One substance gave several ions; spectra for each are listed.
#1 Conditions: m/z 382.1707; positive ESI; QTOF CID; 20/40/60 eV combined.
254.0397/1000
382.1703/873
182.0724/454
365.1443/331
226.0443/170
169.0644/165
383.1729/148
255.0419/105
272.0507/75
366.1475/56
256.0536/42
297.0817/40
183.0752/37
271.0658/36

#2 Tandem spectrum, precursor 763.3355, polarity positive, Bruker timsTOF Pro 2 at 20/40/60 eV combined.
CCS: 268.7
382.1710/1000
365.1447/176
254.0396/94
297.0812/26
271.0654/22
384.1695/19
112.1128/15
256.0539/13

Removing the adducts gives 381.1634 from 382.1707 as [M+H]+; 381.1641 from 763.3355 as [2M+H]+.
{"formula": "C20H23N5OS", "fragments": "from the [M+H]+ precursor, 365.1443 C20H21N4OS+; 297.0817 C15H13N4OS+; 256.0536 C13H10N3OS+; 254.0397 C13H8N3OS+; 226.0443 C12H8N3S+", "smiles": "CC(N)C1CCCN(C(=O)c2csc(-c3cnn(-c4ccccc4)c3)n2)C1", "name": "1-{1-[2-(1-phenyl-1H-pyrazol-4-yl)-1,3-thiazole-4-carbonyl]piperidin-3-yl}ethan-1-amine"}
